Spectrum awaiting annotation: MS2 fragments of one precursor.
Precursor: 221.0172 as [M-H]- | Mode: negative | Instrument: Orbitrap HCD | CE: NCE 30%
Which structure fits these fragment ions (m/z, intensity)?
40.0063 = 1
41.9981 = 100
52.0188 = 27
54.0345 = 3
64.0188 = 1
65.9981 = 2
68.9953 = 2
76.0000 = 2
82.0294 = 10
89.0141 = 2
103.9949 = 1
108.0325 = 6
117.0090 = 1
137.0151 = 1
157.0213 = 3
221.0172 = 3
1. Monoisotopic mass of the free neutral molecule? 222.0252
2. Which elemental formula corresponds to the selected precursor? C7H4F3N2O3-
3. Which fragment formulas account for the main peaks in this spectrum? 157.0213 C6H3F2N2O-; 108.0325 C5H4N2O-
4. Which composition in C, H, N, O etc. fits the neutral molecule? C7H5F3N2O3
5. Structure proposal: O=C(O)C1CC1c1nc(C(F)(F)F)no1
